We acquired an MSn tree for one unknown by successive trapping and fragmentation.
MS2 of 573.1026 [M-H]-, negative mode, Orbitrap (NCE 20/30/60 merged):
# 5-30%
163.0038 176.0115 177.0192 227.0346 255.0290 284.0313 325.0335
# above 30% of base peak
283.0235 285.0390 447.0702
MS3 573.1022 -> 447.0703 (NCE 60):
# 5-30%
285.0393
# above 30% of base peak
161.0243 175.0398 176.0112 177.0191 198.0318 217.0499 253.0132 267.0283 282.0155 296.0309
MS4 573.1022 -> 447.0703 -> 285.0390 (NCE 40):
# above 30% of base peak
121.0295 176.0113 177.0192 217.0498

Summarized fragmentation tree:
C30H21O12- -(C6H6O3)-> C24H15O9- -(C9H6O3)-> C15H9O6-
Chemical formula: C30H22O12
Deduced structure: O=C1Oc2cc(O)c3c(c2C12c1c(O)cc(O)cc1OC2c1ccc(O)c(O)c1)OC(c1ccc(O)c(O)c1)C(O)C3
Taxonomic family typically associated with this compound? Pinaceae
